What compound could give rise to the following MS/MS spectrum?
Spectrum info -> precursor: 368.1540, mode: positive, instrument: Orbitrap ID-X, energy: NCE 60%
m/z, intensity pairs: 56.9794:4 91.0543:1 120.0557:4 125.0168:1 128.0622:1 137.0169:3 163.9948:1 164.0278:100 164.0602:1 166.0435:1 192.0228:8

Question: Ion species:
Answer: [M+H]+
Question: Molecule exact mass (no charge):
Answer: 367.1467
Question: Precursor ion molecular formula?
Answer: C19H22N5OS+
Question: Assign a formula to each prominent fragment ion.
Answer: 192.0228 C8H6N3OS+; 164.0278 C7H6N3S+
Question: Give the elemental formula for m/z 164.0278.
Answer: C7H6N3S+
Question: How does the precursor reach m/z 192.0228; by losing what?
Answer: C11H16N2
Question: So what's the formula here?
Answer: C19H21N5OS
Question: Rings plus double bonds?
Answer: 12
Question: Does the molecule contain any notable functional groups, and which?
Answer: amide, primary amine, benzene ring, pyrrolidine, pyrazole, thiazole
Question: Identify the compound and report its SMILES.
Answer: C1(CN)CN(C(=O)c2cnc(-c3cnn(C)c3)s2)CC1c1ccccc1
